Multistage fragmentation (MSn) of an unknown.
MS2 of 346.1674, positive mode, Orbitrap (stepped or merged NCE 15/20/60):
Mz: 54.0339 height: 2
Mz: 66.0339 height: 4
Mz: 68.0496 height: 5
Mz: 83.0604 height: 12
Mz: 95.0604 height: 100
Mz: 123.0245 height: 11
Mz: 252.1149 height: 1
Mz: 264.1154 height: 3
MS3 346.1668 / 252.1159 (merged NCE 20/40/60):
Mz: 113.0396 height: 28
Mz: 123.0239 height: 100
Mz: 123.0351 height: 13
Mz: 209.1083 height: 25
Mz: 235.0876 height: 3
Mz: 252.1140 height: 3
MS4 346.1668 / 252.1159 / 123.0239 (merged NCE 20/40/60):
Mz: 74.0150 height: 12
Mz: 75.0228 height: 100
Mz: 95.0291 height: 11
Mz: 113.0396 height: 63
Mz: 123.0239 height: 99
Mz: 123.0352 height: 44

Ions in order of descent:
C17H21FN5O2+, minus C5H6N2 gives C12H15FN3O2+, minus C5H11N3O gives C7H4FO+
Precursor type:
[M+H]+
Identify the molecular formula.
C17H20FN5O2
Give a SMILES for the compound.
Cc1[nH]ncc1CNC(=O)N1CCN(C(=O)c2cccc(F)c2)CC1
